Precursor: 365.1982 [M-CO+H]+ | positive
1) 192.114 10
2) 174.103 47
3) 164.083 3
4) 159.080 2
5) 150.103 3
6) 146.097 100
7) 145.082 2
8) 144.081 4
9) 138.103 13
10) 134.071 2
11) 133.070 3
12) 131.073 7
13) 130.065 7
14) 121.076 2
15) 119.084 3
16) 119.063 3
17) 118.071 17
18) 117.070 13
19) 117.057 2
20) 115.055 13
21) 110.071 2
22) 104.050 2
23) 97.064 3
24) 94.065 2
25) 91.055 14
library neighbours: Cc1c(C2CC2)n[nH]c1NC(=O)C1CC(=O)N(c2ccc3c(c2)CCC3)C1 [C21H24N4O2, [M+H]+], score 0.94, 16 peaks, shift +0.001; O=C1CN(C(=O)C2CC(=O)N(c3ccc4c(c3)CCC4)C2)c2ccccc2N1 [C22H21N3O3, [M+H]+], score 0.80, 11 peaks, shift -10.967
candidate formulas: C22H24N4O3 (+2.5 ppm), C20H34Cl2O3 (-6.8 ppm), C18H20N10O (+9.4 ppm); 91 CHNOPSFCl formulas within 10 ppm
formula: C22H24N4O3
rdbe: 13
smiles: COc1ccccc1N1CCC(NC(=O)c2cccc(-c3nnc(C)o3)c2)CC1
instrument: Bruker timsTOF Pro 2
collision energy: 60 eV
ccs: 196.9
